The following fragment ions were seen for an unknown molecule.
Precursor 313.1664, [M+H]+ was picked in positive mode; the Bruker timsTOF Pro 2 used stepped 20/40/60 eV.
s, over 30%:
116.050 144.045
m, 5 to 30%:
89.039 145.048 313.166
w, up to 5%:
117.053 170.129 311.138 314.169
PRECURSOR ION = C17H21N4O2+
FORMULA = C17H20N4O2
RDBE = 10
SMILES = O=C(c1ccc2[nH]ccc2c1)N1CCCC(N2CCNC2=O)C1
